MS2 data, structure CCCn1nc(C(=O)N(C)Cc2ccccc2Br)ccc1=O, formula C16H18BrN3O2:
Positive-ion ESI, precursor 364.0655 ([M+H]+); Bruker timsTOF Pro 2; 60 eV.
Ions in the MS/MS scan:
High: [168.9652 [C7H6Br+]]
Mid: [90.0474 [C7H6+] 89.0396 [C7H5+]]
